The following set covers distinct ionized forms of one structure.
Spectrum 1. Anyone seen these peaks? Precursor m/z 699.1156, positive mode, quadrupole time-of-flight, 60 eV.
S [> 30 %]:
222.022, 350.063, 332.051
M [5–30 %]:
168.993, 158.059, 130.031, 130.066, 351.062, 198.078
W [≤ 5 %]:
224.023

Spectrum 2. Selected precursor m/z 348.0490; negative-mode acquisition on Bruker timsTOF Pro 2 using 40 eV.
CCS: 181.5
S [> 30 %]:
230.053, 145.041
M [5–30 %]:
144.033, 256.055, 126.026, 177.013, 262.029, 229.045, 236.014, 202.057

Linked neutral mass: 349.0542 from 699.1156 as [2M+H]+; 349.0563 from 348.0490 as [M-H]-
Empirical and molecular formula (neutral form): C15H15N3O3S2
Assigned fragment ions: from the [2M+H]+ precursor, 350.063 C15H16N3O3S2+, 222.022 C10H8NO3S+, 130.031 C5H8NOS+
Enter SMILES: C#CCNS(=O)(=O)c1cccc(C(=O)Nc2nc(C)c(C)s2)c1
